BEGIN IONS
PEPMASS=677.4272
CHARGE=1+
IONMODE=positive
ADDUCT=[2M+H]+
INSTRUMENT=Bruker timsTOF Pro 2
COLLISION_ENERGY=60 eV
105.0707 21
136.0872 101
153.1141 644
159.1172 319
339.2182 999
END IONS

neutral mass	338.2107
formula	C20H26N4O
groups	amide; benzene ring
smiles	Cc1cccc(C2(C(=O)NCc3nnc4n3CCCC4)CCCC2)c1
